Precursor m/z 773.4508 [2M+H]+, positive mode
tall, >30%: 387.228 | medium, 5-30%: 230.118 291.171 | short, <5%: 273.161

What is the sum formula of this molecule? C22H30N2O4
Q: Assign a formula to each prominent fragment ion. 387.228 C22H31N2O4+; 291.171 C16H23N2O3+; 230.118 C14H16NO2+
SMILES: O=C(Nc1cccc(C(=O)N2CCOC3(CCOCC3)C2)c1)C1CCCCC1
Proposed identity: N-(3-{1,9-dioxa-4-azaspiro[5.5]undecane-4-carbonyl}phenyl)cyclohexanecarboxamide
Instrument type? Bruker timsTOF Pro 2
Collision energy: 40 eV
Collision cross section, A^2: 279.2
